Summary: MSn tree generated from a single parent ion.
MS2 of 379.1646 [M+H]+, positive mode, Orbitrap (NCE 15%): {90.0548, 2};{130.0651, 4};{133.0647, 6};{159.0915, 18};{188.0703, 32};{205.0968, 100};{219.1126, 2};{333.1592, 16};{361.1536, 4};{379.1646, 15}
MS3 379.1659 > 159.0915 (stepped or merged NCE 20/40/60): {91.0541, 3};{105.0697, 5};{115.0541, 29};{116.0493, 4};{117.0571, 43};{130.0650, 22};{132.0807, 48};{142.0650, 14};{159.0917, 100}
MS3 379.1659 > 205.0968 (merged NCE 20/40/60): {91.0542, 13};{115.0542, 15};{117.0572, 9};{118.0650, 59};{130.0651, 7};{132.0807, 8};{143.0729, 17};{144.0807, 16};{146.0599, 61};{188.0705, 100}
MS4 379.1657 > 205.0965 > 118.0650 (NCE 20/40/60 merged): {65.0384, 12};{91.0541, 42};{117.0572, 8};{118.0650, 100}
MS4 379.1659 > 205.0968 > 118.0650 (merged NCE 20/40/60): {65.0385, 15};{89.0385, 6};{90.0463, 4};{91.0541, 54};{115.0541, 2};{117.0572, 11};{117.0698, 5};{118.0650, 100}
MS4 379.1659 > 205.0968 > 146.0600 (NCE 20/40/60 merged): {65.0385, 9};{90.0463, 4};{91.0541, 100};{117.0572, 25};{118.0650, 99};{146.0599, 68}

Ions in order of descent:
C22H23N2O4+ -(C12H12O4)-> C10H11N2+
C22H23N2O4+ -(C11H10O2)-> C11H13N2O2+ -(C3H5NO2)-> C8H8N+
C22H23N2O4+ -(C11H10O2)-> C11H13N2O2+ -(C3H5NO2)-> C8H8N+
C22H23N2O4+ -(C11H10O2)-> C11H13N2O2+ -(C2H5NO)-> C9H8NO+
{"formula": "C22H22N2O4", "smiles": "O=C(CCc1ccc2c(c1)CCO2)NC(Cc1c[nH]c2ccccc12)C(=O)O"}
